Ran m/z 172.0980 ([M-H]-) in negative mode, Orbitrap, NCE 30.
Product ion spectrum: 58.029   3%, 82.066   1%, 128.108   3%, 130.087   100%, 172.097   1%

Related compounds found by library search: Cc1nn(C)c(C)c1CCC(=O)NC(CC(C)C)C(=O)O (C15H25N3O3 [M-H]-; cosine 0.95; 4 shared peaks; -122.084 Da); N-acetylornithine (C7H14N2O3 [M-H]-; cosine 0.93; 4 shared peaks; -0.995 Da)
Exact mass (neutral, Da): 173.1052
Which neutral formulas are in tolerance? C8H15NO3 (+0.5 ppm)
Molecular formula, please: C8H15NO3
What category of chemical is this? Amino acids, peptides, and analogues
Natural-product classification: Amino acids and Peptides / Small peptides / Dipeptides
Connectivity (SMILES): CC(=O)NC(CC(C)C)C(=O)O
Substance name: N-Acetyl-L-leucine
